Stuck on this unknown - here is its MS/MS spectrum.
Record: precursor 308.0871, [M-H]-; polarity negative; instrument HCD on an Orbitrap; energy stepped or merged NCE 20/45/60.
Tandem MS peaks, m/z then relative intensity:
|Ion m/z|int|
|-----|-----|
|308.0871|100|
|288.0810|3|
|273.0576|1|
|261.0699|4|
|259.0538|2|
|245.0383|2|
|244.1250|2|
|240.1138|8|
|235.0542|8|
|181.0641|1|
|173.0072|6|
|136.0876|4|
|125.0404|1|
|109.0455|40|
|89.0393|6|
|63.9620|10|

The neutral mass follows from [M-H]- as 308.0871 + 1.0073 = 309.0944 Da.
Candidates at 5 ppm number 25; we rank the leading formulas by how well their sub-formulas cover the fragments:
C14H16FN3O2S -1.1 ppm, 100%
C6H18ClF2N7OS -2.1 ppm, 81%
C9H17ClFN7S +1.6 ppm, 79%
C12H10F3N7 -1.9 ppm, 79%
The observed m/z 63.9620 matches O2S-, which is contained in C14H16FN3O2S and absent from C6H18ClF2N7OS.
Going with C14H16FN3O2S here - most fragments fit it, -1.1 ppm off, RDBE 8.
Taking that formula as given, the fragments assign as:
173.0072 C7H6FO2S-, loss of C7H9N3
136.0876 C7H10N3-, loss of C7H5FO2S
109.0455 C7H6F-, loss of C7H9N3O2S
89.0393 C7H5-, loss of C7H10FN3O2S
63.9620 O2S-, loss of C14H15FN3
Q: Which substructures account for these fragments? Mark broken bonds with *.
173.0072 *S(=O)(=O)c1ccc(C)cc1F
136.0876 *Nc1c2c(nn1C)CCC2
109.0455 *c1ccc(C)cc1F
89.0393 *c1ccc(C)cc1*
Annotation: c1(S(=O)(=O)Nc2c3c(nn2C)CCC3)ccc(C)cc1F, C14H16FN3O2S
